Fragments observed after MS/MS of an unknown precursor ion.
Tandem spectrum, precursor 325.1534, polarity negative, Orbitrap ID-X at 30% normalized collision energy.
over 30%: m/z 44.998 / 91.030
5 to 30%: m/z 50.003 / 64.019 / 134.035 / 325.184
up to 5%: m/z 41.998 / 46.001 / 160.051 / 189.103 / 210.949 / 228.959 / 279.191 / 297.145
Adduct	[M-H]-
Neutral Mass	326.1604
Precursor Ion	C15H17N8O-
Fragments	91.030 C5H3N2-; 64.019 C4H2N-; 50.003 C3N-
Formula	C15H18N8O
Rdbe	11
Groups	amide, tertiary amine, pyridine, pyrrolidine, imidazole
Smiles	CN1CC(NC(=O)c2ccn3nnnc3c2)C(c2cncn2C)C1
